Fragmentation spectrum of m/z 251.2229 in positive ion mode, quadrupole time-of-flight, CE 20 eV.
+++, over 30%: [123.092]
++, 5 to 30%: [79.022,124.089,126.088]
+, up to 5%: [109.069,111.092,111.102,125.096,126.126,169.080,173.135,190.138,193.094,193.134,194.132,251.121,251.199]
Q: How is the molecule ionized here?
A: [M+H]+
Q: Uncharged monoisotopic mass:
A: 250.2157
Q: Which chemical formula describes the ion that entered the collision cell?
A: C14H27N4+
Q: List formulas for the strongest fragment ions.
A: 125.096 C6H11N3+, 124.089 C6H10N3+, 123.092 C7H11N2+, 111.092 C6H11N2+
Q: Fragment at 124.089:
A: C6H10N3+
Q: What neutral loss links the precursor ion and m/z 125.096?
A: C8H16N
Q: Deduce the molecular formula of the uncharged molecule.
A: C14H26N4
Q: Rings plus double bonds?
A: 4
Q: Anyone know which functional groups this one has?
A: secondary amine; tertiary amine; pyrrolidine; pyrazole
Q: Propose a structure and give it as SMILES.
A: CCN1CCC(CNCc2c(C)nn(C)c2C)C1
